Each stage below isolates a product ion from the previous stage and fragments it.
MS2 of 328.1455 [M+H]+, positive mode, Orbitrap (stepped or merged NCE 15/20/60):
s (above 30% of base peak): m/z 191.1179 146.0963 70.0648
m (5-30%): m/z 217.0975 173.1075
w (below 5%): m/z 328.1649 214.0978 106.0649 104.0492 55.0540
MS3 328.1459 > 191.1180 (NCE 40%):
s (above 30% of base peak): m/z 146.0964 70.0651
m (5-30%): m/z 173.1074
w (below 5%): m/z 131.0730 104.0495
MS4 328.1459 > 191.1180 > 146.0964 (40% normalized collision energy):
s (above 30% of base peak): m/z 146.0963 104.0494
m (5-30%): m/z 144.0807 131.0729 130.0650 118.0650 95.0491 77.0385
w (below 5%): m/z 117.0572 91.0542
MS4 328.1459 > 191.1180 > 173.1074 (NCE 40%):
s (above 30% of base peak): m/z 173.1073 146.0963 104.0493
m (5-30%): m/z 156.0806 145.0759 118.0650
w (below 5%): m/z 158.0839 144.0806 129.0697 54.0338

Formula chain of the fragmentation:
C18H19FN3O2+ -(C7H4FNO)-> C11H15N2O+ -(CH3NO)-> C10H12N+
C18H19FN3O2+ -(C7H4FNO)-> C11H15N2O+ -(H2O)-> C11H13N2+
Formula	C18H18FN3O2
Smiles	O=C(Nc1cccc(F)c1)NC1CCCN(c2ccccc2)C1=O
